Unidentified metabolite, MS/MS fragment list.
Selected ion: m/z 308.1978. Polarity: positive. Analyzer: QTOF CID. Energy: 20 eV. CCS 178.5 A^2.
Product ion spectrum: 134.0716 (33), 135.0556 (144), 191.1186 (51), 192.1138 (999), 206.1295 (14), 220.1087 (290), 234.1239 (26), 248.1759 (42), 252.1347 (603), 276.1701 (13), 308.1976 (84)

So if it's [M+H]+, the molecule itself is 308.1978 - 1.0073 = 307.1905 Da.
How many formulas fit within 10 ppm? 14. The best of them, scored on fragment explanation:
C16H25N3O3 +3.0 ppm, 99%
C14H27F2N3S +3.7 ppm, 27%
C11H26ClN7O +5.8 ppm, 42%
C9H22FN9O2 +8.1 ppm, 65%
Best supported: C16H25N3O3, mass error +3.0 ppm, RDBE 6.
Here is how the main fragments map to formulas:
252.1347 C12H18N3O3+, loss of butene (C4H8)
248.1759 C14H22N3O+, loss of C2H4O2
220.1087 C11H14N3O2+, loss of C5H12O
192.1138 C10H14N3O+, loss of C6H12O2
191.1186 C11H15N2O+, loss of C5H11NO2
135.0556 C7H7N2O+, loss of C9H19NO2
134.0716 C7H8N3+, loss of C9H18O3
Substructures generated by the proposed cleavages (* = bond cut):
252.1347 *n1nc(C(=O)NC(C)(C)C(=O)OC)cc1C1CC1
248.1759 *C(C)(C)NC(=O)c1cc(C2CC2)n(C(C)(C)C)n1
220.1087 *C(=O)C(C)(C)NC(=O)c1cc(C2CC2)n(*)n1
191.1186 *C(=O)c1cc(C2CC2)n(C(C)(C)C)n1
On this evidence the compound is methyl 2-[(1-tert-butyl-5-cyclopropyl-1H-pyrazol-3-yl)formamido]-2-methylpropanoate (C16H25N3O3), SMILES COC(=O)C(C)(C)NC(=O)c1cc(C2CC2)n(C(C)(C)C)n1.
